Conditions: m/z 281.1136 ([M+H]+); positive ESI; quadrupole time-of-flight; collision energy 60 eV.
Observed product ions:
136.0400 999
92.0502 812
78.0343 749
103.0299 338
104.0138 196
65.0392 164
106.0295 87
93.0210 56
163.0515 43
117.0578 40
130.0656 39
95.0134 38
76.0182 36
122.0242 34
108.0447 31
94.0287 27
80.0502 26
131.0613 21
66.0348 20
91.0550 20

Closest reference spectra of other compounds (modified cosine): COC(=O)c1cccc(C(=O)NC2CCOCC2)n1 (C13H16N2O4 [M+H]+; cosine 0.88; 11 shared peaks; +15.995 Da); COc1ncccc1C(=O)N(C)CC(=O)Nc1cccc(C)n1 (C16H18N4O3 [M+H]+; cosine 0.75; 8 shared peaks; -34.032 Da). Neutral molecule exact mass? 280.1059. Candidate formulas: C13H16N2O5 (+1.4 ppm), C10H17FN2O6 (-2.6 ppm), C13H19ClF2O2 (+7.7 ppm); 25 CHNOPSFCl formulas within 10 ppm. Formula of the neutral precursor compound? C13H16N2O5. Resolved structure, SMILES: CCCC(NC(=O)c1cccc(C(=O)OC)n1)C(=O)O.
